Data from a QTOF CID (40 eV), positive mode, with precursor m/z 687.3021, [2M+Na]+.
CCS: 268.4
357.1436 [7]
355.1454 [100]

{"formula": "C18H24N2O2S"}
